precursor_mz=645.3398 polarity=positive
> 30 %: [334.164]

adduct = [2M+Na]+
formula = C17H21N5O
fragments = 334.164 C17H21N5NaO+
instrument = Bruker timsTOF Pro 2
collision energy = 40 eV
ccs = 265.1
